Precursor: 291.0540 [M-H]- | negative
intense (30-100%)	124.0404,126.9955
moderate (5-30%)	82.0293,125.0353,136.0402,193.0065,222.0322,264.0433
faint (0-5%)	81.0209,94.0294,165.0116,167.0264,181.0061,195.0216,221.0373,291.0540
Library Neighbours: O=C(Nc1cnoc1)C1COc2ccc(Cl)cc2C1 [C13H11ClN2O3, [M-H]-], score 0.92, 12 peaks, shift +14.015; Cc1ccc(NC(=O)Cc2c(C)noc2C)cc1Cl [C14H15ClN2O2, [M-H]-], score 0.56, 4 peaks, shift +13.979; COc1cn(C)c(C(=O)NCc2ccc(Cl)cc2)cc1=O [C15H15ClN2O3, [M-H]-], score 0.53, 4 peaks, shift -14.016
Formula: C14H13ClN2O3
Precursor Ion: C14H12ClN2O3-
Neutral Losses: CHN (hydrogen cyanide) to 264.0433
Smiles: Cc1oncc1NC(=O)C1COc2ccc(Cl)cc2C1
Instrument: Bruker timsTOF Pro 2
Collision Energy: 20/40/60 eV combined
Ccs: 188.7
